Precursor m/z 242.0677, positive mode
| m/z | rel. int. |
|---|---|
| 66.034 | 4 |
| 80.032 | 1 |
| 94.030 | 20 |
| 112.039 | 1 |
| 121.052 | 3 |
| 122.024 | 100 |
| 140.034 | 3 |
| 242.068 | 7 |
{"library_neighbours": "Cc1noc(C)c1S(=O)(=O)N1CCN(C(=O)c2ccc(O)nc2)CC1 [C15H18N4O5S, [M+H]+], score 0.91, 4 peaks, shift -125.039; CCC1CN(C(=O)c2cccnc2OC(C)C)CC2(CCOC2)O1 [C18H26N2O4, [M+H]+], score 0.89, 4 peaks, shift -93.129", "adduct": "[M+H]+", "formula": "C11H7N5O2", "precursor_ion": "C11H8N5O2+", "fragments": "121.052 C5H5N4+, 94.030 C5H4NO+, 66.034 C4H4N+", "groups": "pyridine", "smiles": "Oc1ncccc1-c1nc(-c2cnccn2)no1", "instrument": "Bruker timsTOF Pro 2", "collision_energy": "stepped 20/40/60 eV", "ccs": "147.4"}
